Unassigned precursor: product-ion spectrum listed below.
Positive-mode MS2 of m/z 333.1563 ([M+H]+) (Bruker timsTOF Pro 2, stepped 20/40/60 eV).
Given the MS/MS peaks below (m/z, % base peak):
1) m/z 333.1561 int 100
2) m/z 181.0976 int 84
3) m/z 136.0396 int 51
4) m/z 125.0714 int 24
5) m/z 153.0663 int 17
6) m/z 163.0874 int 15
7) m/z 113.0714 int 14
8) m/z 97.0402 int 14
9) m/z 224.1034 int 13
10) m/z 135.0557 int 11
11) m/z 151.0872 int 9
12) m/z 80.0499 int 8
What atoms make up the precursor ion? C16H21N4O4+. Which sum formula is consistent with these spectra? C16H20N4O4. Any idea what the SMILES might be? CCn1cc(OC2COCC2NC(=O)c2cc(C3CC3)on2)cn1.
